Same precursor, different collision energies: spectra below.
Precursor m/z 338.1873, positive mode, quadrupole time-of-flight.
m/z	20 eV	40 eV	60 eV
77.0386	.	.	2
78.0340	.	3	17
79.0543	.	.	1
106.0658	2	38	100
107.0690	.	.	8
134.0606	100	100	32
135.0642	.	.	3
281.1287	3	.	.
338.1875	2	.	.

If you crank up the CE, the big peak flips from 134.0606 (C8H8NO+) to 106.0658 (C7H8N+).
Adduct: [M+H]+. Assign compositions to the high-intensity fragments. 134.0606 C8H8NO+; 106.0658 C7H8N+; 78.0340 C5H4N+. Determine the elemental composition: C20H23N3O2. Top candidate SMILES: O=C(CCc1ccccn1)NC(Cc1ccccc1)C(=O)NC1CC1.
